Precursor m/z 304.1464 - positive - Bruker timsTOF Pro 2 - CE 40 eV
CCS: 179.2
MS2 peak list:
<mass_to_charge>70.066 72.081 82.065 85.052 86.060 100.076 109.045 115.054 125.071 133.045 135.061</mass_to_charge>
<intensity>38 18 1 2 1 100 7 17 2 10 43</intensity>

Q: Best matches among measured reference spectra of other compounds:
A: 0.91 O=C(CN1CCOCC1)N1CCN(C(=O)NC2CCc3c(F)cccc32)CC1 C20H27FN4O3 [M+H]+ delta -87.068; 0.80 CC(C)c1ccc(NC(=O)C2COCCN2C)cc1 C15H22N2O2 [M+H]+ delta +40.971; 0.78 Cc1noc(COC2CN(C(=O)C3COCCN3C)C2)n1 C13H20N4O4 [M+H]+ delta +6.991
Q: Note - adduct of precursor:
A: [M+H]+
Q: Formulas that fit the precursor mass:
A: C11H21F4N3S (-0.4 ppm), C16H18FN3O2 (+2.7 ppm), C10H20F3N3O4 (-4.8 ppm), C11H19ClFN7 (+5.5 ppm), C11H24F2NO4P (-6.5 ppm); 27 CHNOPSFCl formulas within 10 ppm
Q: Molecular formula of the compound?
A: C16H18FN3O2
Q: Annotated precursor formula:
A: C16H19FN3O2+
Q: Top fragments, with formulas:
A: 135.061 C9H8F+, 115.054 C9H7+, 100.076 C5H10NO+, 72.081 C4H10N+, 70.066 C4H8N+
Q: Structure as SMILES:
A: CN1CCOC(c2noc(C3(c4ccccc4F)CC3)n2)C1
